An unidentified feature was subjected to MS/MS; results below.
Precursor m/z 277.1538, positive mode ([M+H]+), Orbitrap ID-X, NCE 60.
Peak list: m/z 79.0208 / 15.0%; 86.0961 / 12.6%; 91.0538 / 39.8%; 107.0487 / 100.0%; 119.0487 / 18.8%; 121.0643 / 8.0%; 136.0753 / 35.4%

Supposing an [M+H]+ ion, M works out to 277.1538 - 1.0073 = 276.1465 Da.
Considering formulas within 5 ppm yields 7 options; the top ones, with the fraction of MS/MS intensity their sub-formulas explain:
C10H21ClN6O 0.0 ppm, 5%
C9H21N6O2P +0.6 ppm, 85%
C13H22F2N2S -2.4 ppm, 23%
C8H17FN8O2 +2.4 ppm, 85%
C15H20N2O3 -3.1 ppm, 93%
The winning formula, C15H20N2O3, shows a -3.1 ppm deviation and RDBE 7.
How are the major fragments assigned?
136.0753 C8H10NO+, loss of C7H11NO2; tyrosine immonium
121.0643 C8H9O+, loss of C7H12N2O2
119.0487 C8H7O+, loss of C7H14N2O2
107.0487 C7H7O+, loss of C8H14N2O2; hydroxybenzyl
91.0538 C7H7+, loss of C8H14N2O3; benzyl/tropylium
86.0961 C5H12N+, loss of C10H9NO3; leucine/isoleucine immonium
Structural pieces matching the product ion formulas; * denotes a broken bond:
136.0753 *NC(*)Cc1ccc(O)cc1
121.0643 *C(*)Cc1ccc(O)cc1
119.0487 *C(*)Cc1ccc(O)cc1
107.0487 *Cc1ccc(O)cc1
These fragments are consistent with cyclo(L-Tyr-L-Leu), C15H20N2O3 (CC(C)CC1NC(=O)C(Cc2ccc(O)cc2)NC1=O).
Class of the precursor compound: Organic acids and derivatives / Carboxylic acids and derivatives
